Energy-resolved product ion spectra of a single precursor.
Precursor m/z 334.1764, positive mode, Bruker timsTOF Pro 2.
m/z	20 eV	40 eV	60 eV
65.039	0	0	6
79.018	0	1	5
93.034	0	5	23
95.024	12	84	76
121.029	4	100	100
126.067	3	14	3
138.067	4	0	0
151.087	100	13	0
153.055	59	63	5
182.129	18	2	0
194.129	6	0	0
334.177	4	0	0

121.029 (C7H5O2+) becomes the base peak at high energy, while 151.087 (C8H11N2O+) holds that role at low energy.
Ion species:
[M+H]+
Formula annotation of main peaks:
182.129 C9H16N3O+; 153.055 C8H9O3+; 151.087 C8H11N2O+; 126.067 C5H8N3O+; 121.029 C7H5O2+; 95.024 C4H3N2O+; 93.034 C6H5O+
Assigned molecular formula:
C17H23N3O4
SMILES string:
COC(=O)c1cc(CN(C)C(=O)c2cnn(C(C)(C)C)c2)oc1C
